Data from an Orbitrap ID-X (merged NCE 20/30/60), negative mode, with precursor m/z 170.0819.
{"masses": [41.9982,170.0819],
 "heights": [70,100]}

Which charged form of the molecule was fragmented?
[M-H]-
Anyone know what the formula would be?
C8H13NO3
Key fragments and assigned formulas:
41.9982 CNO-
Output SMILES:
CC(C)C1(C(=O)O)CNC(=O)C1
